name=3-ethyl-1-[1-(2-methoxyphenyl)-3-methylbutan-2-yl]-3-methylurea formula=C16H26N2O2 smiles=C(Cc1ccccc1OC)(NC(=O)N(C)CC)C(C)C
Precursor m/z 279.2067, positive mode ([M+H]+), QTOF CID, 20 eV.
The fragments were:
86.0608; 22 C4H8NO+
91.0550; 6 C7H7+
103.0873; 54 C4H11N2O+
121.0653; 100 C8H9O+
279.2072; 22 C16H27N2O2+
CCS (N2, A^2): 165.4
